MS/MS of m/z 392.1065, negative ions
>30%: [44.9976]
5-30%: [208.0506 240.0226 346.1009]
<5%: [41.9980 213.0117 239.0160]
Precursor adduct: [M+HCOO]-. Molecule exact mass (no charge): 347.1092. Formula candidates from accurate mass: C12H18F5N3OS (-2.2 ppm), C20H17N3OS (-2.7 ppm), C10H22ClN3O8 (-3.6 ppm), C13H22N3O4PS (+4.1 ppm), C15H20F2NO4P (-4.3 ppm); 42 CHNOPSFCl formulas within 5 ppm. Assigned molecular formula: C20H17N3OS. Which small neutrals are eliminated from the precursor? CH2O2 (formic acid from the adduct) to 346.1009. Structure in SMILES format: Cc1ccc(C(=O)Nc2cccc(-c3cn4ccsc4n3)c2)cc1C. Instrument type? Orbitrap ID-X. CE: 60% (normalized).
